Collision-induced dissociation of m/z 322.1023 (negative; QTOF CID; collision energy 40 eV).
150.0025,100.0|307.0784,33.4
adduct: [M-H]-
neutral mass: 323.1092
formula: C18H17N3OS
smiles: CSc1ccc(NC(=O)c2cccc(-n3ccc(C)n3)c2)cc1
